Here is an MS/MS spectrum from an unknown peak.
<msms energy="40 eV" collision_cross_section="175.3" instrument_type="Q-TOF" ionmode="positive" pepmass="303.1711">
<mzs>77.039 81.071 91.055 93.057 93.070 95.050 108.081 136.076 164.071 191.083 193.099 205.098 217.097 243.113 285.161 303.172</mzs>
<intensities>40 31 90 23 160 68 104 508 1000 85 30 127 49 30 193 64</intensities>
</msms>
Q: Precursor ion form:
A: [M+H]+
Q: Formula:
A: C17H22N2O3
Q: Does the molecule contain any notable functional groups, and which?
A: amide; alcohol; pyridine; pyrrolidine
Q: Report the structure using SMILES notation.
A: CC(C)c1cc(C(=O)N2CC3CC4CC3C2C4O)cc(O)n1
